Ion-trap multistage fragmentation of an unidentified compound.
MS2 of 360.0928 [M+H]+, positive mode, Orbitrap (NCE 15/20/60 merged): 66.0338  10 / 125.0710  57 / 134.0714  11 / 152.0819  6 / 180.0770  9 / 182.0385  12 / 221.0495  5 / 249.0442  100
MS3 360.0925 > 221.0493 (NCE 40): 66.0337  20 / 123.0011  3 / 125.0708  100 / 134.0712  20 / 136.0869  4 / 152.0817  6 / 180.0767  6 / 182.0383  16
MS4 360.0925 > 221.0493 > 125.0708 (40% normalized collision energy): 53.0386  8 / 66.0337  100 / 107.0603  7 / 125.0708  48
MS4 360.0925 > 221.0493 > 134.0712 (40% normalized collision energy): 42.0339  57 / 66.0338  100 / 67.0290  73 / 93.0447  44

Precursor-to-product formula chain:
C16H15FN5O2S+ -(C7H6FNO)-> C9H9N4OS+
MolecularFormula:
C16H14FN5O2S
Give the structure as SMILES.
Cc1nc2nc(SCC(=O)Nc3ccc(F)cc3)[nH]c(=O)c2nc1C
